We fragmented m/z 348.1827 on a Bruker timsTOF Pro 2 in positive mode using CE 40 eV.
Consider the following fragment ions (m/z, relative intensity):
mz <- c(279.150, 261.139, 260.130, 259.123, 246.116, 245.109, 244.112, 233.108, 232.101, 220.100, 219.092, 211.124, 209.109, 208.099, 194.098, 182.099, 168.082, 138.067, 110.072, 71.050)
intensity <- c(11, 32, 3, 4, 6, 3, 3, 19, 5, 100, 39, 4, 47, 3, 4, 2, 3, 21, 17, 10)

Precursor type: [M+H]+
Give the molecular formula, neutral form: C20H21N5O
Connectivity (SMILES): c1cccc(N2CCc3ccccc32)c1NC(=O)CCCn1cncn1
